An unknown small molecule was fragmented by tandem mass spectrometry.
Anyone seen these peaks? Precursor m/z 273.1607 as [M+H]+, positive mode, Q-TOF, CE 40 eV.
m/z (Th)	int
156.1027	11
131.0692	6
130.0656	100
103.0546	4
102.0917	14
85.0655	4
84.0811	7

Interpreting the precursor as [M+H]+ gives M = 273.1607 - 1.0073, i.e. 272.1534 Da.
How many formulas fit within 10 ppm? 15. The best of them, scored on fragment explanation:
C13H21FN2O3 -0.7 ppm, 25%
C7H22FN6O2P +3.1 ppm, 92%
C16H20N2O2 +3.5 ppm, 96%
C13H24N2O2S -8.9 ppm, 25%
The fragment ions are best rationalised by C16H20N2O2 (delta +3.5 ppm, RDBE 8).
Observed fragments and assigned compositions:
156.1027 C8H14NO2+, loss of C8H7N
130.0656 C9H8N+, loss of C7H13NO2
102.0917 C5H12NO+, loss of C11H9NO
85.0655 C5H9O+, loss of C11H12N2O
84.0811 C5H10N+, loss of C11H11NO2
Which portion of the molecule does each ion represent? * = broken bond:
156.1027 *CCC(=O)N1CCCC1CO
130.0656 *Cn1ccc2ccccc21
102.0917 *N1CCCC1CO
85.0655 *CCCC(*)CO
Which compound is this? 1-[2-(hydroxymethyl)pyrrolidin-1-yl]-3-(1H-indol-1-yl)propan-1-one, C16H20N2O2, SMILES O=C(CCn1ccc2ccccc21)N1CCCC1CO.
